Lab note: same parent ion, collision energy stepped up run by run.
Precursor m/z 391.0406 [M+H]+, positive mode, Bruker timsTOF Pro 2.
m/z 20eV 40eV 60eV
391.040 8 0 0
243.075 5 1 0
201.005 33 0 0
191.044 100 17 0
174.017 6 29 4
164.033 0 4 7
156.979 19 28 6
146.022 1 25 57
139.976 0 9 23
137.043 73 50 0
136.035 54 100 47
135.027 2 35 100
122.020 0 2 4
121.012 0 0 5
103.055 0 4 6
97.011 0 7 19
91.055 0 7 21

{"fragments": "191.044 C7H6F3N2O+, 146.022 C6H3F3N+", "formula": "C15H13F3N2O3S2", "smiles": "CC1CC(NC(=O)c2ccc(C(F)(F)F)cn2)c2ccsc2S1(=O)=O"}
